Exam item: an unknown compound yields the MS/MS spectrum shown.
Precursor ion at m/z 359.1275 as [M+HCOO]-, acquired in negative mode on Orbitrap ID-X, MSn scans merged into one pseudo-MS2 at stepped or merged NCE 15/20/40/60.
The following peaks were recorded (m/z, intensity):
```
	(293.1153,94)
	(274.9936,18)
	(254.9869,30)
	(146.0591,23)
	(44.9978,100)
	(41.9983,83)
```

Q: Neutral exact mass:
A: 314.1291
Q: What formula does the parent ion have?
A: C16H16FN6O3-
Q: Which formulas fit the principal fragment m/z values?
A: 293.1153 C15H13N6O-, 146.0591 C7H6N4-, 41.9983 CNO-
Q: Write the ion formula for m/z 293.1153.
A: C15H13N6O-
Q: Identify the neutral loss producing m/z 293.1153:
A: CH3FO2
Q: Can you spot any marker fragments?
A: 41.9983 = cyanate
Q: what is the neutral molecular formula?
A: C15H15FN6O
Q: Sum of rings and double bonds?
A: 11
Q: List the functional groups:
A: urea; pyridine; pyrazole; aryl fluoride
Q: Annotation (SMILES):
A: Cc1nn(C)c2ncc(NC(=O)NCc3ncccc3F)cc12
